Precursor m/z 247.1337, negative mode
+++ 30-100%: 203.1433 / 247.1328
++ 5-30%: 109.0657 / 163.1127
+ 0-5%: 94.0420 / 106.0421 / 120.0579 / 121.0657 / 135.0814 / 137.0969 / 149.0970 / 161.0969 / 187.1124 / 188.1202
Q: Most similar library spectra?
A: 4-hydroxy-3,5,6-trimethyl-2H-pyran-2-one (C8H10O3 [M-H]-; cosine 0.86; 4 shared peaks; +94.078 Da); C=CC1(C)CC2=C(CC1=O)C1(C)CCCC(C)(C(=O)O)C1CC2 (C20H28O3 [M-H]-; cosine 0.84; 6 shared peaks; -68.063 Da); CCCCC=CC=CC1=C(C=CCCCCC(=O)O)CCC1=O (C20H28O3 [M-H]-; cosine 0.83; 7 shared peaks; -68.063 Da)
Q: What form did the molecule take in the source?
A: [M-H]-
Q: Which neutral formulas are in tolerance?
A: C13H22F2S (-0.2 ppm), C15H20O3 (-1.1 ppm), C10H21ClN4O (+2.4 ppm), C9H21N4O2P (+3.1 ppm), C8H20N6OS (-3.8 ppm)
Q: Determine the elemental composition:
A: C15H20O3
Q: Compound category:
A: Sesquiterpenoids
Q: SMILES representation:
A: C=C(C(=O)O)C1CCC(C)C2CC(=O)C(C)=C2C1
Q: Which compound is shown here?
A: Rupestonic acid
Q: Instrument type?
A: Orbitrap ID-X
Q: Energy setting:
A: NCE 20/30/60 merged
